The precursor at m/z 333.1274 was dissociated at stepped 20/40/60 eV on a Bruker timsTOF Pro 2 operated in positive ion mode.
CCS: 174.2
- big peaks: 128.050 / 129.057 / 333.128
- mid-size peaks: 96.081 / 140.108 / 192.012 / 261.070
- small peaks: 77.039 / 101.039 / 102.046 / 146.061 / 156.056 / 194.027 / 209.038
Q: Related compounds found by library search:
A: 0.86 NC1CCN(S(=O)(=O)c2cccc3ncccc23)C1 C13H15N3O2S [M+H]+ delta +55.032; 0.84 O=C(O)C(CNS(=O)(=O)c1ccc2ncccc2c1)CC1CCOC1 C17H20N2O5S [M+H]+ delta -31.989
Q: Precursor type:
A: [M+H]+
Q: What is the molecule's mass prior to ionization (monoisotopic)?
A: 332.1195
Q: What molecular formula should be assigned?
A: C17H20N2O3S
Q: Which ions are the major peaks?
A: 261.070 C13H13N2O2S+, 192.012 C9H6NO2S+, 140.108 C8H14NO+, 129.057 C9H7N+, 128.050 C9H6N+, 96.081 C6H10N+
Q: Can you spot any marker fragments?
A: 77.039 = phenyl
Q: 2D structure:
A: N1(S(=O)(=O)c2cccc3ccncc23)CCCC1C1CCCO1
